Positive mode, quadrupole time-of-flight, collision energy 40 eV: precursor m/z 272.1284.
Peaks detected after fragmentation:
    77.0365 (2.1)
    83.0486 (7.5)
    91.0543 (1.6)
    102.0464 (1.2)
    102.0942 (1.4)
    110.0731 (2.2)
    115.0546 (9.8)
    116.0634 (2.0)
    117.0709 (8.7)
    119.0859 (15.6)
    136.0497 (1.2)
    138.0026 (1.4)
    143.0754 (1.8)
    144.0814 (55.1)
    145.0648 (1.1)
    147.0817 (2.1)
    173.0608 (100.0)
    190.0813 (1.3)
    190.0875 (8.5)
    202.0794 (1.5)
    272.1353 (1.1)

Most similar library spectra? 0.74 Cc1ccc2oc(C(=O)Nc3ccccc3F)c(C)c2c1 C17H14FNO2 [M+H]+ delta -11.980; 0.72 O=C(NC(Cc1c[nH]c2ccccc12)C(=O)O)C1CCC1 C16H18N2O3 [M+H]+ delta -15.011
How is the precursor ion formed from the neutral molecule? [M+H-H2O]+
Possible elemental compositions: C16H19NO4 (+1.0 ppm), C11H22F3NO2S (-2.2 ppm), C9H16FN7O3 (+6.3 ppm), C16H20ClN3 (-10.0 ppm); 22 CHNOPSFCl formulas within 10 ppm
Assigned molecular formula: C16H19NO4
Can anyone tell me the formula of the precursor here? C16H18NO3+
Which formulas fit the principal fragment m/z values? 190.0875 C11H12NO2+; 173.0608 C11H9O2+; 144.0814 C10H10N+; 119.0859 C9H11+; 117.0709 C9H9+; 115.0546 C9H7+; 83.0486 C5H7O+
Can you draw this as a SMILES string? Cc1c(C(=O)NC2CC(O)C(O)C2)oc2c(C)cccc12
